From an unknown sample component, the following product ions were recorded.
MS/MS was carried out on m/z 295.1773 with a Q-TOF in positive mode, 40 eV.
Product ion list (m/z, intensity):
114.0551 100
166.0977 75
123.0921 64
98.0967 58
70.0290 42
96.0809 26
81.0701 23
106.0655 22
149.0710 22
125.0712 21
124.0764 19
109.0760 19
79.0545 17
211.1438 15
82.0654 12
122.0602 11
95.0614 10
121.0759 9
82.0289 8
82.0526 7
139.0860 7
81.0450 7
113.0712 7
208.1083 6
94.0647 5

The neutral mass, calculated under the [M+H]+ assumption, is 295.1773 - 1.0073 = 294.1700 Da.
14 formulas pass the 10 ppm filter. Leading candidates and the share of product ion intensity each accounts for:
C11H23FN4O4 -1.1 ppm, 50%
C12H27N2O4P -2.8 ppm, 48%
C14H22N4O3 +2.8 ppm, 98%
C8H23N8O2P +6.3 ppm, 77%
C9H20F2N8O -9.5 ppm, 60%
Chosen: C14H22N4O3. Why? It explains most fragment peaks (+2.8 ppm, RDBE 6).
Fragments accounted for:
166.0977 C8H12N3O+, loss of C6H11NO2
149.0710 C8H9N2O+, loss of C6H14N2O2
123.0921 C7H11N2+, loss of C7H12N2O3
114.0551 C5H8NO2+, loss of C9H15N3O
106.0655 C7H8N+, loss of C7H15N3O3
98.0967 C6H12N+, loss of C8H11N3O3
96.0809 C6H10N+, loss of C8H13N3O3
81.0701 C6H9+, loss of C8H14N4O3
70.0290 C3H4NO+, loss of C11H19N3O2
Assign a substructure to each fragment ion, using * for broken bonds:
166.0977 *c1nc(C2CCCCCN2*)no1
149.0710 *CCCCC(*)c1noc(C)n1
114.0551 *C(=O)N1CCOCC1
98.0967 *C1CCCCCN1*
What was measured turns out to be Cc1nc(C2CCCCCN2C(=O)N2CCOCC2)no1, i.e. C14H22N4O3.
